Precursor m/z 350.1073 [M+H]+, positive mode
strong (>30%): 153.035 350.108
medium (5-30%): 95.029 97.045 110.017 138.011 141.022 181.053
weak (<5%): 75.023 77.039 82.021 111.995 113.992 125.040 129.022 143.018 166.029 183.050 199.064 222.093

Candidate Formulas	C14H20FNO6S (+1.4 ppm), C17H17ClFN3O2 (+2.0 ppm), C10H19F4N5S2 (-5.1 ppm), C20H13F2N3O (-7.6 ppm), C9H18F3N5O4S (-9.0 ppm); 84 CHNOPSFCl formulas within 10 ppm
Formula	C17H17ClFN3O2
Fragments	181.053 C9H10ClN2+; 153.035 C8H6FO2+; 111.995 C5H3ClN+; 97.045 C6H6F+; 95.029 C6H4F+; 77.039 C6H5+
Diagnostic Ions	77.039 = phenyl
Rdbe	10
Groups	amide; methoxy; benzene ring; pyridine; pyrrolidine; aryl fluoride; aryl chloride
Smiles	COc1ccc(F)cc1C(=O)NC1CCN(c2ncccc2Cl)C1
Instrument	Bruker timsTOF Pro 2
Collision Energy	stepped 20/40/60 eV
Ccs	178.4
